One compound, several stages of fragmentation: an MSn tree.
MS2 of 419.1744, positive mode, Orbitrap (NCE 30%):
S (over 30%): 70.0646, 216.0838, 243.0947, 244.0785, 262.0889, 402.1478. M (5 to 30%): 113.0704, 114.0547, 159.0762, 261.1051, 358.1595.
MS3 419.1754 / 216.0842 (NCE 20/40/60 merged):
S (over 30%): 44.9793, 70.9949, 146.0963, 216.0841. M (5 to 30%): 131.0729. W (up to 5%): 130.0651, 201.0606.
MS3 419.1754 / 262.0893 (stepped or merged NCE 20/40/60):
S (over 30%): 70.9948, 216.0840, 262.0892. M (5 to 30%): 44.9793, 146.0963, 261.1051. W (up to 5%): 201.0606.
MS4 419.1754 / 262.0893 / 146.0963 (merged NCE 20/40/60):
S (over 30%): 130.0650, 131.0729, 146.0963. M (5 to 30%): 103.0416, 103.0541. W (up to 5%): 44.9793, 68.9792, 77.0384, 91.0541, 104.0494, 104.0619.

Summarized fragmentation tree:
C20H27N4O4S+, minus C7H13N3O4 gives C13H14NS+
PRECURSOR_TYPE: [M+H]+. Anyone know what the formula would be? C20H26N4O4S. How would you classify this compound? Amino acids, peptides, and analogues. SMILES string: CC(C)c1ccc(-c2nc(CC(=O)NC(CCCNC(N)=O)C(=O)O)cs2)cc1.
